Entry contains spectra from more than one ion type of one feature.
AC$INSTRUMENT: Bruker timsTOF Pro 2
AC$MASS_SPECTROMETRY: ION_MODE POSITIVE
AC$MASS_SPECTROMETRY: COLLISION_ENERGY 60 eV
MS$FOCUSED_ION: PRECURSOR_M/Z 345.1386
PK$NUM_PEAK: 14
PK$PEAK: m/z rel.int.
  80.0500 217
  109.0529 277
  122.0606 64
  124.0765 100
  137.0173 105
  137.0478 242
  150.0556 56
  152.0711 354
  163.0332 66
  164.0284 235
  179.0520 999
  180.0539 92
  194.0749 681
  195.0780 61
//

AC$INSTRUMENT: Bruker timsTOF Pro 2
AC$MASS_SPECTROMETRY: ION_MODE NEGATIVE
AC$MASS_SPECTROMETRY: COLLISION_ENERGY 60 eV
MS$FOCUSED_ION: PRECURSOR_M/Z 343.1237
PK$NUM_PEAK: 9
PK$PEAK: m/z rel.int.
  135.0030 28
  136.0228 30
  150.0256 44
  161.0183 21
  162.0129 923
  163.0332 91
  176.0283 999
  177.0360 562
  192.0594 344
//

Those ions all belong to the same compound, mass 344.1313 from 345.1386 as [M+H]+, 344.1310 from 343.1237 as [M-H]-.
1. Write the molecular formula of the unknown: C17H20N4O2S
2. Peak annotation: from the [M-H]- precursor, 192.0594 C9H10N3S-; 176.0283 C8H6N3S-; 163.0332 C8H7N2S-; 162.0129 C7H4N3S-; 150.0256 C7H6N2S-
3. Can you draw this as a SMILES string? CCc1cc2c(N(C)Cc3c[nH]c(C)c(OC)c3=O)ncnc2s1
